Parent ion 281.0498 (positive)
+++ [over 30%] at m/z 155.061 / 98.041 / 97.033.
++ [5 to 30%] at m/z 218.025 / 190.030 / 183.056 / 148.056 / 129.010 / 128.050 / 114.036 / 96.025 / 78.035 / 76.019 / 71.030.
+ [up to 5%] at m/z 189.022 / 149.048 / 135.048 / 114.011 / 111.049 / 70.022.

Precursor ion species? [M+H]+. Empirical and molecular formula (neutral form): C13H10ClFN2O2. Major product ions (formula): 129.010 C6H6ClO+, 114.011 C5H5ClN+, 98.041 C5H5FN+, 97.033 C5H4FN+, 96.025 C5H3FN+. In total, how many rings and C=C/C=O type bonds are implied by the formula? 9. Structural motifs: amide; methoxy; benzene ring; pyridine; aryl fluoride; aryl chloride. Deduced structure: COc1cc(NC(=O)c2ccncc2F)ccc1Cl. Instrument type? Bruker timsTOF Pro 2. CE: 60 eV. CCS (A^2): 170.5.
